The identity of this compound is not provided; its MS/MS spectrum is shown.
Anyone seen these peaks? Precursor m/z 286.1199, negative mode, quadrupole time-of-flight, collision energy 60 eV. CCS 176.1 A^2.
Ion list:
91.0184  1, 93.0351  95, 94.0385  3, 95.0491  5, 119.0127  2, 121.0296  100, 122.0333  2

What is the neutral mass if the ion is [M-H]-? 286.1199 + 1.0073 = 287.1272 Da.
29 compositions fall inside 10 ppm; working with C15H17N3O3 (+0.6 ppm; RDBE 9).
Going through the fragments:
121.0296 C7H5O2-, loss of C8H11N3O
95.0491 C6H7O-, loss of C9H9N3O2
93.0351 C6H5O-, loss of C9H11N3O2
In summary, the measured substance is Cc1cc(NC(=O)Cc2ccc3c(c2)OCCO3)n(C)n1, of composition C15H17N3O3.
